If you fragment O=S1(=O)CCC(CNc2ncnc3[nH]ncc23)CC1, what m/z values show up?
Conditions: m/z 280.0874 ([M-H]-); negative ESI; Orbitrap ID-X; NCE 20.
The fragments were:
mz_array: [63.962, 64.970, 134.047, 216.125, 280.087]
intensity_array: [22, 40, 39, 517, 1000]
ion: ["O2S-", "HO2S-", "C5H4N5-", "C11H14N5-", "C11H14N5O2S-"]
